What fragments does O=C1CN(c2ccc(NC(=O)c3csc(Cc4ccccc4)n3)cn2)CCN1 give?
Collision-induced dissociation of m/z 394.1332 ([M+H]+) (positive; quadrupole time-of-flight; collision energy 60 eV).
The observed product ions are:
mz=162.067; intensity=999; annotation=C8H8N3O+ / mz=98.006; intensity=485; annotation=C4H4NS+ / mz=176.054; intensity=246; annotation=C10H10NS+ / mz=202.033; intensity=238; annotation=C11H8NOS+ / mz=160.051; intensity=179; annotation=C8H6N3O+ / mz=134.019; intensity=149 / mz=136.051; intensity=115; annotation=C6H6N3O+ / mz=148.051; intensity=110; annotation=C7H6N3O+ / mz=91.055; intensity=104; annotation=C7H7+ / mz=119.025; intensity=87; annotation=C6H3N2O+
